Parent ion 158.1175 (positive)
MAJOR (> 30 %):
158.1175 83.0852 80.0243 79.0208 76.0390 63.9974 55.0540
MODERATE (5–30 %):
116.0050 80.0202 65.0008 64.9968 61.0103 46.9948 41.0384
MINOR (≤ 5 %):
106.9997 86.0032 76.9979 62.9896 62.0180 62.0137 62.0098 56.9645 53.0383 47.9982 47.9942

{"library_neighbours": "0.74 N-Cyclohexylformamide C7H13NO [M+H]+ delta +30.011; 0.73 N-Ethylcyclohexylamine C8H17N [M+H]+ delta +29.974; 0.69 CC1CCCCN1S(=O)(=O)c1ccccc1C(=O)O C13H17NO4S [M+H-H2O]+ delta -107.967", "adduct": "[M+H]+", "formula": "C8H15NO2", "precursor_ion": "C8H16NO2+", "fragments": "83.0852 C6H11+, 76.0390 C2H6NO2+, 55.0540 C4H7+", "smiles": "O=C(O)CNC1CCCCC1", "name": "N-cyclohexylglycine", "instrument": "Orbitrap ID-X", "collision_energy": "stepped or merged NCE 20/30/60"}
